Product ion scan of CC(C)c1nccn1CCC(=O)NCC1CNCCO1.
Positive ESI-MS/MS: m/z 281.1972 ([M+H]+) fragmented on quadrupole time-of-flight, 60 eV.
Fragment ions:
INTENSE (>30%): 95.061, 96.069, 98.061, 100.076, 111.093 | MODERATE (5-30%): 70.065, 79.055, 80.050, 81.045, 82.066, 85.054, 109.078 | FAINT (<5%): 107.061, 123.057, 123.091
CCS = 171.5
